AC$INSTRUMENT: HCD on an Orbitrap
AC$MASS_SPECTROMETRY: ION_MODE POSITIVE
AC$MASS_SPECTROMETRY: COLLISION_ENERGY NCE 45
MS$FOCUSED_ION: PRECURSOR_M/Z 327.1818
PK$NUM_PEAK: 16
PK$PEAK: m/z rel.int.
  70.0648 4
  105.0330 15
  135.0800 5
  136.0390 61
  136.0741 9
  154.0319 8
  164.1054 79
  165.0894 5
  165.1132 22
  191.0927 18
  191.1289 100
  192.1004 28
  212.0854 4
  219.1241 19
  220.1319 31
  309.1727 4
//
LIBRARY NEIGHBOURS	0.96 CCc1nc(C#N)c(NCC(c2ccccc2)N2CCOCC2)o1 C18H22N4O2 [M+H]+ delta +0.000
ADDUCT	[M+H]+
FORMULA	C18H22N4O2
DIAGNOSTIC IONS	70.0648 = pyrrolinium (proline/pyrrolidine immonium)
GROUPS	amide; benzene ring; pyrrolidine; pyrimidine
SMILES	c1ccc(C)cc1OC(C)C(=O)Nc1cc(N2CCCC2)ncn1
